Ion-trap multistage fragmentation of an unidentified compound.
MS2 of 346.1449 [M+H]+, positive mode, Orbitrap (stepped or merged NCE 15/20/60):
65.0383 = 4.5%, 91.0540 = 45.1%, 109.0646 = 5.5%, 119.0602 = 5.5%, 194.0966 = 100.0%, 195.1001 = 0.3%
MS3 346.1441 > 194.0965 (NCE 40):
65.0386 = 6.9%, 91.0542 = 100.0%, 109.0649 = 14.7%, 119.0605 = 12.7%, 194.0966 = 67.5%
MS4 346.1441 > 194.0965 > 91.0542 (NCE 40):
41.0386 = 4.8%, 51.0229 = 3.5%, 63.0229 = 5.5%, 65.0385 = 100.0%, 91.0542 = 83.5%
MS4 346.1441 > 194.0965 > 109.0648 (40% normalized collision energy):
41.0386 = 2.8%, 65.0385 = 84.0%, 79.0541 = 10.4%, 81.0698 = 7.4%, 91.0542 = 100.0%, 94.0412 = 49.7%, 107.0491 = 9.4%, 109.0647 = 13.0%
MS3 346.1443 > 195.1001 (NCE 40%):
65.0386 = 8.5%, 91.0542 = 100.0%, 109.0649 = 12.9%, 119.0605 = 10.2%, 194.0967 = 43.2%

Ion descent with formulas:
C22H20NO3+ -(C8H8O3)-> C14H12N+ -(C7H5N)-> C7H7+
FORMULA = C22H19NO3
SMILES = COC(=O)c1ccccc1OC(=Nc1ccc(C)cc1)c1ccccc1
